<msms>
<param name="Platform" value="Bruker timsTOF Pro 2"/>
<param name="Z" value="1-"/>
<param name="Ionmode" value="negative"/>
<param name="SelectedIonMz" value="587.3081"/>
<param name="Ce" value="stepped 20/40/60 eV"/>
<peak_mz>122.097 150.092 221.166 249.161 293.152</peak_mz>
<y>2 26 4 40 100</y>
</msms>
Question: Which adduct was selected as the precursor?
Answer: [2M-H]-
Question: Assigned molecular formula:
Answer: C15H22N2O4
Question: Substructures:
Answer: carboxylic acid, amide, pyridine
Question: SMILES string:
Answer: CC(C)Cc1cc(C(=O)NC(C(=O)O)C(C)C)cc(O)n1
